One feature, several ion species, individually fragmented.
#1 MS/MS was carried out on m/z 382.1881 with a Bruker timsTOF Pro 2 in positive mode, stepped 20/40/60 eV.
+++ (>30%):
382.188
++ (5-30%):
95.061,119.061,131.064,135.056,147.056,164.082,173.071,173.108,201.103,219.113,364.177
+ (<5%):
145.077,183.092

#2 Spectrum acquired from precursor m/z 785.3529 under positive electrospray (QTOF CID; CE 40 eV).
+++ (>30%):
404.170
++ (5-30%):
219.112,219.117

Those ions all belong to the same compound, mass 381.1808 from 382.1881 as [M+H]+; 381.1818 from 785.3529 as [2M+Na]+.
Question: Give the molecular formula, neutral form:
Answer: C20H23N5O3
Question: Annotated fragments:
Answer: from the [M+H]+ precursor, 364.177 C20H22N5O2+, 201.103 C12H13N2O+, 173.108 C11H13N2+, 147.056 C8H7N2O+, 119.061 C7H7N2+
Question: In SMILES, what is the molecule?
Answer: Cc1cnn(Cc2cc(C(=O)Nc3ccccc3N3CCC(O)CC3)no2)c1
